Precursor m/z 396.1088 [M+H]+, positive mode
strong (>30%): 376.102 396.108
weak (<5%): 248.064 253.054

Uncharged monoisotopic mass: 395.1005. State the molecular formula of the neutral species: C17H13F4N5O2. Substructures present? amide, methoxy, benzene ring, pyrazole, trifluoromethyl, aryl fluoride. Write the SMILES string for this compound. c1cc(-n2ncc(C(=O)N(C)c3ccc(F)cc3)c2C(F)(F)F)nnc1OC. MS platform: Bruker timsTOF Pro 2. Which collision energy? 20 eV. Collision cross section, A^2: 183.3.
